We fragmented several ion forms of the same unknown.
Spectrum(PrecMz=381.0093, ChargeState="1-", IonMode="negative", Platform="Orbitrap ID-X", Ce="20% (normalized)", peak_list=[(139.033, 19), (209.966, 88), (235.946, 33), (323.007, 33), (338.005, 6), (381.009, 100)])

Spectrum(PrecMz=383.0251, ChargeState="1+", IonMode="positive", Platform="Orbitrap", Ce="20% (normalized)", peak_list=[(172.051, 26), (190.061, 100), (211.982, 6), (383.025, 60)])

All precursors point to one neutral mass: 382.0166 from 381.0093 as [M-H]-, 382.0178 from 383.0251 as [M+H]+.
1. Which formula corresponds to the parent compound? C16H11BrN6O
2. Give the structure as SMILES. c1ccc(-c2cc(C(=O)Nc3n[nH]c4cc(Br)ccc34)[nH]n2)cn1
